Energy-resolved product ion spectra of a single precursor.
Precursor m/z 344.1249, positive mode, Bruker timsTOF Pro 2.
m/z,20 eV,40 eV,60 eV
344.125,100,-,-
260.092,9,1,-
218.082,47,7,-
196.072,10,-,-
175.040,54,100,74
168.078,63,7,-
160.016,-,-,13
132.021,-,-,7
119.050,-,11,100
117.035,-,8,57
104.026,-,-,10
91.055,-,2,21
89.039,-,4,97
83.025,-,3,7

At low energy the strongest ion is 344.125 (C17H18N3O5+), but at high energy 119.050 (C8H7O+) outgrows it.
Ion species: [M+H]+. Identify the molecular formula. C17H17N3O5. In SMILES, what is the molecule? COc1cccc2cc(C(=O)N3CCOC(c4nnc(C)o4)C3)oc12.
